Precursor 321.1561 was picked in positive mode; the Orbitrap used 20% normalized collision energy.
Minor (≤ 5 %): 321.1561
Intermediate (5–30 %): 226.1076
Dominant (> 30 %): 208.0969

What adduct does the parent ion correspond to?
[M+H]+
What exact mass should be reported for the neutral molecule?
320.1485
Possible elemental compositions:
C15H26ClFN2S (-0.3 ppm), C15H20N4O4 (+1.2 ppm), C15H28O3S2 (+2.6 ppm), C16H16N8 (-3.0 ppm), C18H19F3N2 (-3.8 ppm); 16 CHNOPSFCl formulas within 5 ppm
Molecular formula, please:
C15H20N4O4
